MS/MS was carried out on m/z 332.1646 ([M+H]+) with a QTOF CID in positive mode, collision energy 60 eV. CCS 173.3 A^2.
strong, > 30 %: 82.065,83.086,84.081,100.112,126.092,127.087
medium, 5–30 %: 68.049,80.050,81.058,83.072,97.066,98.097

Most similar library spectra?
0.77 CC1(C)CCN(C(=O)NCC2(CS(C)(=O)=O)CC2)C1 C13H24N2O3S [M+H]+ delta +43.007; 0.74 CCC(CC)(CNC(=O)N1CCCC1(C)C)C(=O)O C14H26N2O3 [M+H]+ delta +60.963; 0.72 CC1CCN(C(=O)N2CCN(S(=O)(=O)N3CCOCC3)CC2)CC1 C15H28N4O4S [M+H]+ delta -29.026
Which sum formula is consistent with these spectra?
C14H25N3O4S
Fragment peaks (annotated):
126.092 C7H12NO+; 100.112 C6H14N+; 84.081 C5H10N+; 83.086 C6H11+; 82.065 C5H8N+
Which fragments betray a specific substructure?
84.081 = tetrahydropyridinium (piperidine type)
Which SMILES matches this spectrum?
CC1CCN(C(=O)C(=O)NCC2CCN(S(C)(=O)=O)C2)CC1
Annotated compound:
N-[(1-methanesulfonylpyrrolidin-3-yl)methyl]-2-(4-methylpiperidin-1-yl)-2-oxoacetamide
